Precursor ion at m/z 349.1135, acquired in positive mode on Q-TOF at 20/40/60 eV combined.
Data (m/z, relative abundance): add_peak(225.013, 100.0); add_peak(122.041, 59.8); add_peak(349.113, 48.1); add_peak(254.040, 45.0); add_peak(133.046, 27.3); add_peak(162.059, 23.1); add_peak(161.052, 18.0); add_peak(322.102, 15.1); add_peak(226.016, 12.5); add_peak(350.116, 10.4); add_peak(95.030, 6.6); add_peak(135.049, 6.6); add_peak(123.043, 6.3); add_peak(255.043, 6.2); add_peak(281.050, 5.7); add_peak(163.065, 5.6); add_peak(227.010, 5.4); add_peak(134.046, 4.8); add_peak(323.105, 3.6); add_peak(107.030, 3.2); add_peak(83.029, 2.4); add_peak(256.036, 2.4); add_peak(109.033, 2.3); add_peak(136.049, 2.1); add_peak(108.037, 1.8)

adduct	[M+H]+
formula	C16H17FN4O2S
groups	nitrile; sulfonamide; benzene ring; pyrazole; aryl fluoride
smiles	N#CCN(C1CCCC1)S(=O)(=O)c1cnn(-c2ccccc2F)c1
